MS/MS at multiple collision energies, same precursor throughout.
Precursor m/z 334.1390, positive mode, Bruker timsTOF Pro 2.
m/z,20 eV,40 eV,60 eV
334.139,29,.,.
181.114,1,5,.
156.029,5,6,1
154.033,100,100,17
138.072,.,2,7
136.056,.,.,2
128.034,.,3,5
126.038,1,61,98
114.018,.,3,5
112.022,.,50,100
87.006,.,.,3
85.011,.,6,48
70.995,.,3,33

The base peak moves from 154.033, C7H8NOS+, at the lowest energy to 112.022, C5H6NS+, at the highest.
Adduct: [M+H]+
Fragments: 154.033 C7H8NOS+; 126.038 C6H8NS+; 112.022 C5H6NS+
Formula: C17H20FN3OS
Smiles: Cc1nc(CCC(=O)N2CCN(c3ccc(F)cc3)CC2)cs1
Name: 1-[4-(4-fluorophenyl)piperazin-1-yl]-3-(2-methyl-1,3-thiazol-4-yl)propan-1-one
